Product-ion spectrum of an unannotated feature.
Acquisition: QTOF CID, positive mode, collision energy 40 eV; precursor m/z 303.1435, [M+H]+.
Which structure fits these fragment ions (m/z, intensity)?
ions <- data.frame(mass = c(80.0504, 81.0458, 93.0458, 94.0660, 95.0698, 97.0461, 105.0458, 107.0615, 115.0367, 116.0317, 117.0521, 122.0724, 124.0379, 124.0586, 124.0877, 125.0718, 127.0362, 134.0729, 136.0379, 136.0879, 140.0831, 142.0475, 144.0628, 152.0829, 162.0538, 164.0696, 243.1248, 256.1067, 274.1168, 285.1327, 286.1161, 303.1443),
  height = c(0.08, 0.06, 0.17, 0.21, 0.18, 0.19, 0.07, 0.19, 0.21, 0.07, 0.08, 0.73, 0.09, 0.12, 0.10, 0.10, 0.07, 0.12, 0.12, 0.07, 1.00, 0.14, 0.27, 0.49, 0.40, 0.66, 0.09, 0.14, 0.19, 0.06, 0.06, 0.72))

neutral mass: 302.1354
formula: C13H17F3N4O
smiles: Cc1cc(NCC23CNCC2(C(F)(F)F)C3)nc(CO)n1
